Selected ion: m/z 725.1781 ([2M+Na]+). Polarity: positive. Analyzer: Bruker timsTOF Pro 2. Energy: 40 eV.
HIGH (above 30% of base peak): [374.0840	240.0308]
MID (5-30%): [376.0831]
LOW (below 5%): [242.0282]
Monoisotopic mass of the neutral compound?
351.0941
Best-matching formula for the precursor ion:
C34H36F2N2NaO8S2+
State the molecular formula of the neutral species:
C17H18FNO4S
Structural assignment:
COc1cccc(OC)c1S(=O)(=O)NC1CCc2cc(F)ccc21
